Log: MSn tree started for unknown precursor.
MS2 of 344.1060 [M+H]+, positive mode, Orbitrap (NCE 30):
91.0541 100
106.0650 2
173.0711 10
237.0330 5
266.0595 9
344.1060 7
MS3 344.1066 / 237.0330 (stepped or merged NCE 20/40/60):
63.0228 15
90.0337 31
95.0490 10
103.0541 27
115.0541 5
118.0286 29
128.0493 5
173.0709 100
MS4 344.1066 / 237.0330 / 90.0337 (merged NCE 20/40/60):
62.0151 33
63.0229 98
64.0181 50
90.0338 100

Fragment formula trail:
C17H18N3O3S+, minus C7H9N gives C10H9N2O3S+
- Write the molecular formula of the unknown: C17H17N3O3S
- Structure, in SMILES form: CCc1nnc(-c2cccc(S(=O)(=O)NCc3ccccc3)c2)o1
